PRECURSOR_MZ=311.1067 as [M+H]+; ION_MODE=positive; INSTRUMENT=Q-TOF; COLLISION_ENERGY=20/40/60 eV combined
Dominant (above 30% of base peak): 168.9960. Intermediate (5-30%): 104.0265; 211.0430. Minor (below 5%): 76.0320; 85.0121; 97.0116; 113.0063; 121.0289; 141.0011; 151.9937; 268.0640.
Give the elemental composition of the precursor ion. C14H19N2O4S+
Identify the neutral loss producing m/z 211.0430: C4H8N2O
Provide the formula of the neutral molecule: C14H18N2O4S
Molecular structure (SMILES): CC(C)S(=O)(=O)c1ccccc1C(=O)N1CC(=O)N(C)C1
